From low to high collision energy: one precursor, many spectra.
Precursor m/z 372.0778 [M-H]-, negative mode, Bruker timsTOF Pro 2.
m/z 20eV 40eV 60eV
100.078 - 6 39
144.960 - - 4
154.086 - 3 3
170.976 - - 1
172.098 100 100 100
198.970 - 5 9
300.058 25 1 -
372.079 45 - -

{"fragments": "300.058 C14H16Cl2NO2-; 172.098 C8H14NO3-; 100.078 C5H10NO-", "formula": "C17H21Cl2NO4", "smiles": "O1CCC(N(CCC(=O)O)C(=O)CCc2cccc(Cl)c2Cl)CC1"}
